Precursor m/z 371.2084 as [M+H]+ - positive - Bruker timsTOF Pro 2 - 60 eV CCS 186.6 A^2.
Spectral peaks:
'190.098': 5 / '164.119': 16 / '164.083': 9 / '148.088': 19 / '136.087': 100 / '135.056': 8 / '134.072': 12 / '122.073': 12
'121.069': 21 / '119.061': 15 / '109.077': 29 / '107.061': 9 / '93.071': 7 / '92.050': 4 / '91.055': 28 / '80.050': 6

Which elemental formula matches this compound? C20H26N4O3
Structure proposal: Cc1ccc(OCCC(=O)N2CCc3c(cnn3C)C2C(=O)N(C)C)cc1
